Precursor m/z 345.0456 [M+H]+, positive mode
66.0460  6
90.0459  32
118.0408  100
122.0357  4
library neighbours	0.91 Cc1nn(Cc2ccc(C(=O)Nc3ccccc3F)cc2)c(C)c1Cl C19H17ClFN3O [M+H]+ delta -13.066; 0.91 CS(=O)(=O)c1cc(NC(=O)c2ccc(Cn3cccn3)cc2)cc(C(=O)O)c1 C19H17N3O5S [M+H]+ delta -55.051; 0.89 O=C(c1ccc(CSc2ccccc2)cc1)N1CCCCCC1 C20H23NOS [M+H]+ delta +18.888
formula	C17H13ClN2O2S
groups	amide; benzene ring; thiazole; aryl chloride
smiles	O=C(Nc1nccs1)c1ccc(COc2ccc(Cl)cc2)cc1
instrument	Orbitrap ID-X
collision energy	60% (normalized)
